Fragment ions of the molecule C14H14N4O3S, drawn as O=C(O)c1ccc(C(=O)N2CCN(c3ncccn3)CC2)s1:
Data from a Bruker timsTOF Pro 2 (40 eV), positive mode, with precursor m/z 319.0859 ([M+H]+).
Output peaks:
strong (>30%): 154.980
medium (5-30%): 110.990 122.071
weak (<5%): 82.995
Ion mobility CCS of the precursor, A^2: 168.5
